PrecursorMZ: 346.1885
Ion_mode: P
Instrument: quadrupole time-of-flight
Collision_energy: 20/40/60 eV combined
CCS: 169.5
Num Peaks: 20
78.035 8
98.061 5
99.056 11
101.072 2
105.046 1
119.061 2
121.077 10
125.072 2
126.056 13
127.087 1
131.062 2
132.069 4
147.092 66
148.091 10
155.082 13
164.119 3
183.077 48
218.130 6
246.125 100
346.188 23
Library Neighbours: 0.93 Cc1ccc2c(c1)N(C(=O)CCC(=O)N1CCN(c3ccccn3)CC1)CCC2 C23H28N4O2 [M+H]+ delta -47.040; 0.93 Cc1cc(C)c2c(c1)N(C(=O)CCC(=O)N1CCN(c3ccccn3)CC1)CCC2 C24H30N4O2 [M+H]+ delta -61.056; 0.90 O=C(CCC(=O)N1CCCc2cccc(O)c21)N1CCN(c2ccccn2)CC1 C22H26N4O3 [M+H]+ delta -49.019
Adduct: [M+H]+
Formula: C17H23N5O3
Smiles: O=C1CN(C(=O)CCC(=O)N2CCN(c3ccccn3)CC2)CCN1
